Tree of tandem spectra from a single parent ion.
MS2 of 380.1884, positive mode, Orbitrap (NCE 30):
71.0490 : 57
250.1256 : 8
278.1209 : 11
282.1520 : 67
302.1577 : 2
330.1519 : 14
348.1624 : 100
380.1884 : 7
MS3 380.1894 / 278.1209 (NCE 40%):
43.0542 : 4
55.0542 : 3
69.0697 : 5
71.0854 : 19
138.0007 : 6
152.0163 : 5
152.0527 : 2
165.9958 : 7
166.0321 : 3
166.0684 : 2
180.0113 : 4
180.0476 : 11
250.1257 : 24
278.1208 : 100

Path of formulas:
C20H30NO4S+, minus C5H10O2 gives C15H20NO2S+
{"adduct": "[M+H]+", "formula": "C20H29NO4S", "smiles": "CCC(C)(C)C1CCc2c(sc(NC(=O)C3CCCO3)c2C(=O)OC)C1"}
